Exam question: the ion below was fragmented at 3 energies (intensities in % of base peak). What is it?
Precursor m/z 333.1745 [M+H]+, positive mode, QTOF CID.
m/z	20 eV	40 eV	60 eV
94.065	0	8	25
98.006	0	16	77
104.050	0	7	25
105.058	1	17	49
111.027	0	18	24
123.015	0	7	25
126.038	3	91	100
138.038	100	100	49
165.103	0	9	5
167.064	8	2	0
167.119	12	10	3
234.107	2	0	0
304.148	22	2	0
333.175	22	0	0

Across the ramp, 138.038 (C7H8NS+) is the base peak at the low end and 126.038 (C6H8NS+) at the high end.
fragments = 304.148 C16H22N3OS+; 167.119 C9H15N2O+; 138.038 C7H8NS+; 126.038 C6H8NS+; 123.015 C6H5NS+; 105.058 C7H7N+; 104.050 C7H6N+; 98.006 C4H4NS+
formula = C17H24N4OS
smiles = CCn1nccc1C1OCCC1CNCc1cnc(C2CC2)s1
name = [(2-cyclopropyl-1,3-thiazol-5-yl)methyl]({[(2R,3S)-2-(1-ethyl-1H-pyrazol-5-yl)oxolan-3-yl]methyl})amine
